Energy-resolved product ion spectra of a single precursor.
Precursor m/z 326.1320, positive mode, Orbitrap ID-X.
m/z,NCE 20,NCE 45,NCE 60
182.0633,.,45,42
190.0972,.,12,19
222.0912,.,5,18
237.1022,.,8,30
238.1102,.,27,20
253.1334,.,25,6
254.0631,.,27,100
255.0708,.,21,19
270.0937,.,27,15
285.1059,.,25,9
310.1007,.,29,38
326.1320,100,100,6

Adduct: [M+H]+
Fragments: 310.1007 C17H16N3OS+
Formula: C18H19N3OS
Smiles: CNc1nc(-c2ccccc2)c(-c2ncc(C)c(OC)c2C)s1
Name: N-[5-(4-methoxy-3,5-dimethyl-2-pyridinyl)-4-phenyl-1,3-thiazol-2-yl]-N-methylamine
